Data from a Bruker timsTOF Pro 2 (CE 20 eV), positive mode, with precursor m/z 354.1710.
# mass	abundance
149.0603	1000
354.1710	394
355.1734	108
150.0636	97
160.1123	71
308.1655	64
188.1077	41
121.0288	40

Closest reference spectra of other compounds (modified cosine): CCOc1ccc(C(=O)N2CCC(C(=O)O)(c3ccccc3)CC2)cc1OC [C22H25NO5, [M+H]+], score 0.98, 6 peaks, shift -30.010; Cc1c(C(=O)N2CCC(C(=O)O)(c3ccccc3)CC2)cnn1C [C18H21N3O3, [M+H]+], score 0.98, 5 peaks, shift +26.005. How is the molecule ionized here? [M+H]+. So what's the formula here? C21H23NO4. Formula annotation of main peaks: 308.1655 C20H22NO2+; 188.1077 C12H14NO+; 160.1123 C11H14N+; 149.0603 C9H9O2+; 121.0288 C7H5O2+. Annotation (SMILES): CCOc1ccc(C(=O)N2CCC(C(=O)O)(c3ccccc3)CC2)cc1. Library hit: 1-(4-ethoxybenzoyl)-4-phenylpiperidine-4-carboxylic acid.
